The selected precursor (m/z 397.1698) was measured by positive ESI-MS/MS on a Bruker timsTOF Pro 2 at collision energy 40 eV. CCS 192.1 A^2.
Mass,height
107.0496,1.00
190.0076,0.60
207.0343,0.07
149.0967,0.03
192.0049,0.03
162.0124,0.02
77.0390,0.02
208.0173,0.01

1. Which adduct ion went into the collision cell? [M+H]+
2. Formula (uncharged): C21H24N4O2S
3. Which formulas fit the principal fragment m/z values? 207.0343 C8H7N4OS+; 190.0076 C8H4N3OS+; 149.0967 C10H13O+; 107.0496 C7H7O+
4. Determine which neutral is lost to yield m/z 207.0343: C13H18O
5. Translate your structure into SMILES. CC(CCc1ccc(OC(C)C)cc1)NC(=O)c1csc(-c2ncccn2)n1
